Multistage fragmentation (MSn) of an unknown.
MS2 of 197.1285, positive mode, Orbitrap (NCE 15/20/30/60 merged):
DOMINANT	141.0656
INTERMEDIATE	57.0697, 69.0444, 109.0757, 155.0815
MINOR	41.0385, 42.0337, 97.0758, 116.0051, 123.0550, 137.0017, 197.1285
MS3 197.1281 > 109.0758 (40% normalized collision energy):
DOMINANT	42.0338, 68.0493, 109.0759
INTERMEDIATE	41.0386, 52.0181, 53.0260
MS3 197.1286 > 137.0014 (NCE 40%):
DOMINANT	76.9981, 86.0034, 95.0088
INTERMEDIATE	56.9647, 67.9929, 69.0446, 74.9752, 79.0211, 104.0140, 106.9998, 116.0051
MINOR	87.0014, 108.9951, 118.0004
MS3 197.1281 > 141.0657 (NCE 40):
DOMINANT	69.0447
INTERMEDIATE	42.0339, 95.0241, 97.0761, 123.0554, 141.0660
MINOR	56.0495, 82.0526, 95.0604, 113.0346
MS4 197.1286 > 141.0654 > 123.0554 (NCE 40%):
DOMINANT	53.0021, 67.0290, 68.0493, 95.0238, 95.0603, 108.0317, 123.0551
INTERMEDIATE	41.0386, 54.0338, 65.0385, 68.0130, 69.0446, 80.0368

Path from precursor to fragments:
C10H17N2O2+ -(C4H8O2)-> C6H9N2+
C10H17N2O2+ -(H16N2O)-> C10HO+
C10H17N2O2+ -(C4H8)-> C6H9N2O2+ -(H2O)-> C6H7N2O+
1. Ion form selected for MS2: [M+H]+
2. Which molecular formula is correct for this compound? C10H16N2O2
3. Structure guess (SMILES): CCc1c(C(=O)O)cnn1C(C)(C)C
4. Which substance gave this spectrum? 1-tert-butyl-5-ethyl-1H-pyrazole-4-carboxylic acid
